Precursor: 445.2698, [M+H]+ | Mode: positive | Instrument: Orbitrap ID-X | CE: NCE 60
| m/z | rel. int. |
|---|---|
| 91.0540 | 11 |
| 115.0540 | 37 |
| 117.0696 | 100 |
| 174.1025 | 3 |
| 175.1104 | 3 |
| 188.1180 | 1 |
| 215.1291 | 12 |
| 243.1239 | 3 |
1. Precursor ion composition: C26H33N6O+
2. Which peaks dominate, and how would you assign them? 215.1291 C12H15N4+, 117.0696 C9H9+, 115.0540 C9H7+
3. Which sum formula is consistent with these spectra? C26H32N6O
4. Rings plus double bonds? 14
5. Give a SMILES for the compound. Cc1cc(C)nc(-n2nc(C)c(CC(=O)N3CCN(CC=Cc4ccccc4)CC3)c2C)n1
